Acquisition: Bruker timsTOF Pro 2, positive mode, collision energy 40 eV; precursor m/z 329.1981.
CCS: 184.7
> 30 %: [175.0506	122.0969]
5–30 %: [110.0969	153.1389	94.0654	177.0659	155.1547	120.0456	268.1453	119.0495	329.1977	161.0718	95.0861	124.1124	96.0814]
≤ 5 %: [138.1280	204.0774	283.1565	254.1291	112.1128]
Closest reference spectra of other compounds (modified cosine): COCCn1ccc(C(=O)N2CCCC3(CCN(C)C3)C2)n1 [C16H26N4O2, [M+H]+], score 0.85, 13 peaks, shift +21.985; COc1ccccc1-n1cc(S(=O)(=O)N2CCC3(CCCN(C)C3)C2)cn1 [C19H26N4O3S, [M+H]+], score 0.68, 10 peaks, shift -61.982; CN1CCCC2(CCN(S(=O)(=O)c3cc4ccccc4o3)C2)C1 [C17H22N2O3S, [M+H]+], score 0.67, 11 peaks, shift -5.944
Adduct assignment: [M+H]+
Neutral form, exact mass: 328.1899
Which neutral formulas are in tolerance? C12H30Cl2N6 (-0.2 ppm), C18H24N4O2 (+2.7 ppm), C14H30ClFN2O3 (-6.3 ppm), C13H24F4N4O (+6.7 ppm), C15H25F5N2 (-9.0 ppm); 29 CHNOPSFCl formulas within 10 ppm
Empirical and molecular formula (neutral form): C18H24N4O2
Fragmentation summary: 177.0659 C9H9N2O2+, 175.0506 C9H7N2O2+, 155.1547 C9H19N2+, 153.1389 C9H17N2+, 122.0969 C8H12N+, 120.0456 C7H6NO+, 110.0969 C7H12N+, 94.0654 C6H8N+
Which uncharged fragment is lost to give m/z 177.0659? C9H16N2
Report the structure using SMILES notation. Cc1ccc(-c2cc(C(=O)N3CCCC4(CCN(C)C4)C3)[nH]n2)o1
Compound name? 2-methyl-7-[3-(5-methylfuran-2-yl)-1H-pyrazole-5-carbonyl]-2,7-diazaspiro[4.5]decane
